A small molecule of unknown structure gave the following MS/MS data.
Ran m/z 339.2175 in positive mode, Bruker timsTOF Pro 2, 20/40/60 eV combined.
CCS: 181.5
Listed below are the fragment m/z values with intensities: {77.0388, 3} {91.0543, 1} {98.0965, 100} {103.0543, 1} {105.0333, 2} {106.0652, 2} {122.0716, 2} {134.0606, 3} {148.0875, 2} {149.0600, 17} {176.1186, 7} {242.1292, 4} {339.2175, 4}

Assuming [M+H]+, subtracting the adduct gives 339.2175 - 1.0073 = 338.2102 Da for the neutral.
With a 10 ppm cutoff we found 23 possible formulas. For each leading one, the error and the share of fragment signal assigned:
C20H26N4O -1.3 ppm, 100%
C12H28ClFN8 -2.1 ppm, 88%
C17H27FN4O2 -4.7 ppm, 97%
C18H31N2O2P -6.2 ppm, 100%
C19H31ClN2O -6.7 ppm, 100%
Tie-break: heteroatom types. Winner C20H26N4O (-1.3 ppm, RDBE 10); runner-up C18H31N2O2P needs more element kinds.
Explaining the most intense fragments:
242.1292 C14H16N3O+, loss of C6H11N
176.1186 C10H14N3+, loss of C10H13NO
98.0965 C6H12N+, loss of C14H15N3O
Which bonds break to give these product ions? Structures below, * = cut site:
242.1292 *N(Cc1ccc(C(N)=O)cc1)Cc1ccccn1
98.0965 *C1CCCNCC1
The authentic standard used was 4-{[(azepan-4-yl)[(pyridin-2-yl)methyl]amino]methyl}benzamide, C20H26N4O, SMILES NC(=O)c1ccc(CN(Cc2ccccn2)C2CCCNCC2)cc1.
